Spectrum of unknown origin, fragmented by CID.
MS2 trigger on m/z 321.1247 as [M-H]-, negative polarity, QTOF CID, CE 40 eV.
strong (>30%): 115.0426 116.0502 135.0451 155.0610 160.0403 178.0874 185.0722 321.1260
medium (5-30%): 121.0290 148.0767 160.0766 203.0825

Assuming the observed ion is [M-H]-, M is 321.1247 + 1.0073 = 322.1320 Da.
The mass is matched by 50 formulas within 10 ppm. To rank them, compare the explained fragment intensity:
C19H18N2O3 +0.7 ppm, 100%
C12H18N8OS -1.4 ppm, 100%
C16H19FN2O4 -2.8 ppm, 100%
Coverage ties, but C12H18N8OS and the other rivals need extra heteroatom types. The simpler C19H18N2O3 is right (+0.7 ppm; RDBE 12).
Candidate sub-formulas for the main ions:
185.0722 C11H9N2O-, loss of C8H8O2
160.0403 C9H6NO2-, loss of C10H11NO
135.0451 C8H7O2-, loss of C11H10N2O
116.0502 C8H6N-, loss of C11H11NO3
115.0426 C8H5N-, loss of C11H12NO3
Substructures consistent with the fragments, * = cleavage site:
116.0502 *c1cccc2[nH]ccc12
115.0426 *c1cccc2[nH]ccc12
With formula C19H18N2O3, the structure that explains the spectrum is O=C(c1cccc2[nH]ccc12)N1CCOC(c2cccc(O)c2)C1.
